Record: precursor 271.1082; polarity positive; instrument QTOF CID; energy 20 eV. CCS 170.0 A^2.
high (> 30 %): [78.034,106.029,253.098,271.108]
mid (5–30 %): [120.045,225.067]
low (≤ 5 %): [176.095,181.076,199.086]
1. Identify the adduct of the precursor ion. [M+H]+
2. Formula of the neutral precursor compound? C15H14N2O3
3. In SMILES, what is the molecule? CCOC(=O)c1ccc(NC(=O)c2ccccn2)cc1
